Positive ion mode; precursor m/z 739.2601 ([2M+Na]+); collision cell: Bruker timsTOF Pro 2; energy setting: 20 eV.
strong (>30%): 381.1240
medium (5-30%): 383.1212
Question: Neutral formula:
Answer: C19H22N2O3S
Question: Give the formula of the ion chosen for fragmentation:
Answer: C38H44N4NaO6S2+
